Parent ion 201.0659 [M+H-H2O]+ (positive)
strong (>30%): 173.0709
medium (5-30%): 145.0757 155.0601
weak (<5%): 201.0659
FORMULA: C11H10N2O3
GROUPS: carboxylic acid, benzene ring
SMILES: O=C(O)CCc1nc2ccccc2[nH]c1=O
INSTRUMENT: Orbitrap ID-X
COLLISION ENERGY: NCE 30
